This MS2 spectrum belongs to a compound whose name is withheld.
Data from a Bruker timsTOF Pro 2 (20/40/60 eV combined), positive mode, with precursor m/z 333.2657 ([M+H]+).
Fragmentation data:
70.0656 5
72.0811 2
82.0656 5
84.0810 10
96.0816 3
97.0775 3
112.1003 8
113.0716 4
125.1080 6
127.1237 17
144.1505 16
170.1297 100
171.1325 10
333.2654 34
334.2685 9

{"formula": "C19H32N4O", "smiles": "CC(C)c1ccc(CCNC(=O)NCC2CN(C)CCN2C)cc1"}
